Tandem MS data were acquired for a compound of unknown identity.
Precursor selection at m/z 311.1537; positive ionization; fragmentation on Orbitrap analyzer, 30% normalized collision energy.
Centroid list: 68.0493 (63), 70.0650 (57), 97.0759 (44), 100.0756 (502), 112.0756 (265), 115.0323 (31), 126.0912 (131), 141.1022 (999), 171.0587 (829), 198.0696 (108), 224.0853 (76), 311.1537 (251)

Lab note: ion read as [M+H]+, so M = 311.1537 - 1.0073 = 310.1464 Da.
Exam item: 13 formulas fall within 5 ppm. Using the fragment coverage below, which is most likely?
C14H22N4O2S +0.2 ppm, 100%
C13H24ClFN2O3 +1.5 ppm, 99%
C12H24FN2O4P +2.1 ppm, 73%
C11H23FN4O3S -3.4 ppm, 94%
C11H20F2N4O4 +3.7 ppm, 72%
Tie-break: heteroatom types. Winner C14H22N4O2S (+0.2 ppm, RDBE 6); runner-up C13H24ClFN2O3 needs more element kinds.
Explained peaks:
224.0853 C10H14N3OS+, loss of morpholine (C4H9NO)
198.0696 C8H12N3OS+, loss of C6H11NO
171.0587 C7H11N2OS+, loss of C7H12N2O
141.1022 C7H13N2O+, loss of C7H10N2OS
126.0912 C7H12NO+, loss of C7H11N3OS
112.0756 C6H10NO+, loss of C8H13N3OS
100.0756 C5H10NO+, loss of C9H13N3OS; methylene-morpholinium
Observed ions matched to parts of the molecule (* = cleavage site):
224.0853 *C1CN(c2nc(C3CCOCC3)ns2)C1
171.0587 *c1nc(C2CCOCC2)ns1
141.1022 *N1CC(N2CCOCC2)C1
126.0912 *CC(C*)N1CCOCC1
Confirmed: C1CC(c2nsc(N3CC(N4CCOCC4)C3)n2)CCO1 (C14H22N4O2S).
